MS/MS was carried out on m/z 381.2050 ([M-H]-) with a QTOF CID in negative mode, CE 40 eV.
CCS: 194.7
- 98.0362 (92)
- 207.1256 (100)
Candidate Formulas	C22H29F3O2 (+0.8 ppm), C20H26N6O2 (+1.4 ppm), C16H34N2O6S (-3.9 ppm), C17H36ClN2O3P (-7.7 ppm); 54 CHNOPSFCl formulas within 10 ppm
Formula	C20H26N6O2
Rdbe	11
Smiles	c1c(CNC(=O)N2CCC(C3CC3)C2c2n[nH]c(=O)n2C)ccnc1C1CC1
